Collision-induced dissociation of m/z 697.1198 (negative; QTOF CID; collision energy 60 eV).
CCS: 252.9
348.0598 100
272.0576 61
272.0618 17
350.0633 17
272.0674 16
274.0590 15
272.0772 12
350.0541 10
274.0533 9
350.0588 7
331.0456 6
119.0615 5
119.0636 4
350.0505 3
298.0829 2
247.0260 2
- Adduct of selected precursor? [2M-H]-
- Give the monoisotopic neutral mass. 349.0652
- What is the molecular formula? C16H16ClN3O2S
- Ring/double-bond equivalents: 10
- Connectivity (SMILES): O=C(Nc1cccc(Cl)c1)c1ccc(N2CCS(=O)CC2)nc1
